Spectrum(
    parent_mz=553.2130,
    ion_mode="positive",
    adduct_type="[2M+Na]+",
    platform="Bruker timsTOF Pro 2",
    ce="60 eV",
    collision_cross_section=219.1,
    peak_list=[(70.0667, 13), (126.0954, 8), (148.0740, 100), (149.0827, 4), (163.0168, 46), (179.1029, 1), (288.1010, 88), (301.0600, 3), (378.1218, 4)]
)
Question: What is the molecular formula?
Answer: C14H16FNO3
Question: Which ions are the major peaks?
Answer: 288.1010 C14H16FNNaO3+, 148.0740 C7H11NNaO+, 70.0667 C4H8N+
Question: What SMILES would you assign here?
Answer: CC(CN(C(=O)c1ccccc1F)C1CC1)C(=O)O
